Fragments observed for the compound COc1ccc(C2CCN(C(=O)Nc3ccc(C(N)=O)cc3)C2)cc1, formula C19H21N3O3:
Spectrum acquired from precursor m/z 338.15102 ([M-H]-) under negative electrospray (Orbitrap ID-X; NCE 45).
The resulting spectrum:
338.14978 3
188.07094 12
161.03508 37
135.05582 100
119.04966 21
118.02937 10
117.04528 3
92.05006 18
41.99808 51
